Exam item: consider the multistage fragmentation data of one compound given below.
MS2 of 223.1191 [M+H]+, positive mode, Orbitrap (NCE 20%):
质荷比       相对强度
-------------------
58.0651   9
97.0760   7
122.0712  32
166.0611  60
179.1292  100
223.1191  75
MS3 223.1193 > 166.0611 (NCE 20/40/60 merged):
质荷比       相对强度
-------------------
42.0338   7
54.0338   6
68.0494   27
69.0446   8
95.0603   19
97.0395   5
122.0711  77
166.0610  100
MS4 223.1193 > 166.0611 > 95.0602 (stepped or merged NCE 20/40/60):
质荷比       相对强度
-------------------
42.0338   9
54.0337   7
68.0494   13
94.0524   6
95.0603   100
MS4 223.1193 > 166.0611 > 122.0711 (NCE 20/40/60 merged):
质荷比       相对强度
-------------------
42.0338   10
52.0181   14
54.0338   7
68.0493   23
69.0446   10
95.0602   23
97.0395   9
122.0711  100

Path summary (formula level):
C10H15N4O2+ -(C3H7N)-> C7H8N3O2+ -(CO2)-> C6H8N3+
1. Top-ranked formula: C10H14N4O2
2. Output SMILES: CN1CCN(c2cnc(C(=O)O)cn2)CC1
